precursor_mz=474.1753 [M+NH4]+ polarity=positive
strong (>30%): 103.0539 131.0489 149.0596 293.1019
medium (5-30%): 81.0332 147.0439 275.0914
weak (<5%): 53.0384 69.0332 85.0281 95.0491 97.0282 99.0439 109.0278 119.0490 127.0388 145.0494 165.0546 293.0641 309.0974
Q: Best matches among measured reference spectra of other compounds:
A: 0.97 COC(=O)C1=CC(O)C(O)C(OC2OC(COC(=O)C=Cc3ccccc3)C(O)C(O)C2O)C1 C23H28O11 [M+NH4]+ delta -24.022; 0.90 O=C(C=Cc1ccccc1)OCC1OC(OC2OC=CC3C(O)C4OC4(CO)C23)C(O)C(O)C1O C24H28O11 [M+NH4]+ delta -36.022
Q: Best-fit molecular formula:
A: C24H24O9
Q: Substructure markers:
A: 147.0439 = coumaroyl acylium
Q: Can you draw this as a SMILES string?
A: C1(O)C(OC(=O)C=Cc2ccccc2)OC(COC(=O)C=Cc2ccc(O)cc2)C(O)C1O
Q: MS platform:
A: Orbitrap ID-X
Q: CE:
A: merged NCE 15/20/60
